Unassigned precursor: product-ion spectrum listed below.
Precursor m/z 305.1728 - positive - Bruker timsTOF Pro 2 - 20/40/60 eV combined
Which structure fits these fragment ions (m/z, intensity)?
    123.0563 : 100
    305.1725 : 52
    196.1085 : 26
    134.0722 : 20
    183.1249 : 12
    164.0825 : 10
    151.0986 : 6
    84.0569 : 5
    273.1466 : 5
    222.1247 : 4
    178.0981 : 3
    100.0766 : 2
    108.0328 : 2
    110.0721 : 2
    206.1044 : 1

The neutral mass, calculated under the [M+H]+ assumption, is 305.1728 - 1.0073 = 304.1655 Da.
Mass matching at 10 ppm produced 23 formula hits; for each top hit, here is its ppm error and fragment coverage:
C11H21FN6O3 -1.3 ppm, 100%
C14H20N6O2 +2.5 ppm, 100%
C12H25N4O3P -3.0 ppm, 93%
C9H21ClN10 +5.3 ppm, 96%
Equal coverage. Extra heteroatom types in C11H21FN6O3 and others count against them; C14H20N6O2 stands (+2.5 ppm, RDBE 8).
Peak-by-peak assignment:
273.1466 C13H17N6O+, loss of methanol (CH4O)
222.1247 C11H16N3O2+, loss of C3H5N3
196.1085 C9H14N3O2+, loss of C5H7N3
183.1249 C8H15N4O+, loss of C6H6N2O
164.0825 C8H10N3O+, loss of C6H11N3O
151.0986 C7H11N4+, loss of C7H10N2O2
134.0722 C7H8N3+, loss of C7H13N3O2
123.0563 C6H7N2O+, loss of C8H14N4O
84.0569 C3H6N3+, loss of C11H15N3O2
Interpreted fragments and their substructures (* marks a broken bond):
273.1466 *C1CC(c2nc(C)n[nH]2)N(C(=O)c2cc(CC)n[nH]2)C1
222.1247 *C1CC(OC)CN1C(=O)c1cc(CC)n[nH]1
196.1085 *C(CN(*)C(=O)c1cc(CC)n[nH]1)OC
183.1249 *N1CC(OC)CC1c1nc(C)n[nH]1
The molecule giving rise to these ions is CCc1cc(C(=O)N2CC(OC)CC2c2nc(C)n[nH]2)[nH]n1 (C14H20N6O2).
